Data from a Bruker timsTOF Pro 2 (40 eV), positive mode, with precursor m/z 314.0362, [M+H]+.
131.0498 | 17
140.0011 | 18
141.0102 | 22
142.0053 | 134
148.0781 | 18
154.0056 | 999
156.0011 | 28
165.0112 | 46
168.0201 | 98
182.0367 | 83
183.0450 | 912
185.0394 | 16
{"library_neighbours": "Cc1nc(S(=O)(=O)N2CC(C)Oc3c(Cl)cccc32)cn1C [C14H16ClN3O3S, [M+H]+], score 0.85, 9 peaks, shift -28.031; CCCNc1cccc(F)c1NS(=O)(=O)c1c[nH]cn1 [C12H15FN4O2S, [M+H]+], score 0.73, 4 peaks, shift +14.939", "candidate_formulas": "C12H12ClN3O3S (+0.4 ppm), C7H15ClF3N3OS2 (-2.5 ppm), C16H9FNO3P (-4.7 ppm), C18H7N3OS (-6.6 ppm), C11H9F2N5S2 (+7.0 ppm); 73 CHNOPSFCl formulas within 10 ppm", "formula": "C12H12ClN3O3S", "smiles": "CC1CN(S(=O)(=O)c2c[nH]cn2)c2cccc(Cl)c2O1"}
